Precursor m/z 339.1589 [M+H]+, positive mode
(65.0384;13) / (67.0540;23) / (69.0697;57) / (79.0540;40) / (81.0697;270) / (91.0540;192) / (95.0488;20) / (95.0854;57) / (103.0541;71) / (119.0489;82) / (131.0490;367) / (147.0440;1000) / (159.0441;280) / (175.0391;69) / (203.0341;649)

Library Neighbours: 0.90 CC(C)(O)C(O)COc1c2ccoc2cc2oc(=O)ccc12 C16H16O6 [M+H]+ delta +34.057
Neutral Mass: 338.1518
Formula: C21H22O4
Fragments: 203.0341 C11H7O4+, 175.0391 C10H7O3+, 159.0441 C10H7O2+, 81.0697 C6H9+, 79.0540 C6H7+, 69.0697 C5H9+
Class: Prenol lipids / Terpene lactones
Smiles: CC(C)=CCCC(C)=CCOc1c2ccoc2cc2oc(=O)ccc12
Name: Bergamottin
Main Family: Rutaceae
Instrument: Orbitrap ID-X
Collision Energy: NCE 60
